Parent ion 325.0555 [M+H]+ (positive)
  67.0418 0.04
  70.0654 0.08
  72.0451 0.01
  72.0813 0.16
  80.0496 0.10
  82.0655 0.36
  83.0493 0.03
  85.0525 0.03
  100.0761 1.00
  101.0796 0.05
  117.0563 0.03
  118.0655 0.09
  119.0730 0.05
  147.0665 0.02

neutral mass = 324.0473
formula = C14H17BrN2O2
fragments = 118.0655 C8H8N+; 100.0761 C5H10NO+; 82.0655 C5H8N+; 80.0496 C5H6N+; 72.0813 C4H10N+
groups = amide, secondary amine, benzene ring, morpholine, aryl bromide
smiles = C1(C)OCCNC1C(=O)N1CCc2cc(Br)ccc21
instrument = Bruker timsTOF Pro 2
collision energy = 60 eV
ccs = 170.3
